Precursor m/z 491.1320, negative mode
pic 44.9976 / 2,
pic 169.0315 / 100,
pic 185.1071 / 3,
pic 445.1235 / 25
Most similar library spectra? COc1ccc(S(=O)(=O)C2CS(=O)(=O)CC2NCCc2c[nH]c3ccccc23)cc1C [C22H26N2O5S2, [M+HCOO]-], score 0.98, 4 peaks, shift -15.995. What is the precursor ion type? [M+HCOO]-. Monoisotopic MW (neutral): 446.1334. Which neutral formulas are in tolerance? C22H26N2O4S2 (+0.9 ppm), C16H26Cl2F6N2O (+2.6 ppm), C18H30F3O3PS2 (+2.7 ppm); 142 CHNOPSFCl formulas within 5 ppm. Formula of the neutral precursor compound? C22H26N2O4S2. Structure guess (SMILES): CCc1ccc(S(=O)(=O)C2CS(=O)(=O)CC2NCCc2c[nH]c3ccccc23)cc1. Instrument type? Orbitrap ID-X. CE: NCE 15%.
